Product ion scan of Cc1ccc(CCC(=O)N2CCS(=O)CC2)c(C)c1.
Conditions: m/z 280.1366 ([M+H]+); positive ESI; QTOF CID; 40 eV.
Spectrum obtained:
big peaks, > 30 %: m/z 119.086 [C9H11+]
mid-size peaks, 5–30 %: m/z 133.102 [C10H13+]; 120.049 [C4H10NOS+]; 91.054 [C7H7+]
small peaks, ≤ 5 %: m/z 117.071 [C9H9+]; 105.071 [C8H9+]; 104.063 [C8H8+]; 102.038 [C4H8NS+]
